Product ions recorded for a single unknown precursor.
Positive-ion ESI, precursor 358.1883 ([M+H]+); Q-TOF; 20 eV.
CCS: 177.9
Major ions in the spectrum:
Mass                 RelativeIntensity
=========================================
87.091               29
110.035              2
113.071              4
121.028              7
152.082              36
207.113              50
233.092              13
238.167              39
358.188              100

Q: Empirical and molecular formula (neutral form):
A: C18H23N5O3
Q: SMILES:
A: CC(C)n1ccc(NC(=O)N2CCN(C(=O)c3ccccc3O)CC2)n1
